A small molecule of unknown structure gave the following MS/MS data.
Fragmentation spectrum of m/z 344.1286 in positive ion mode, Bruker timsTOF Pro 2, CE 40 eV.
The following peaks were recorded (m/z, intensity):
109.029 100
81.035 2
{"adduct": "[M+H]+", "formula": "C14H21N3O5S", "smiles": "Cc1ccoc1C(=O)N1CCN(S(=O)(=O)N2CCOCC2)CC1"}
